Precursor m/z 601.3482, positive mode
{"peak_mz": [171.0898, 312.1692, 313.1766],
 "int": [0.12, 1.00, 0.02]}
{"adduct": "[2M+Na]+", "formula": "C16H23N3O2", "smiles": "O1CCC(C)(NC(=O)Nc2ccc(C3CCC3)cn2)C1C", "instrument": "Bruker timsTOF Pro 2", "collision_energy": "stepped 20/40/60 eV", "ccs": "267.7"}
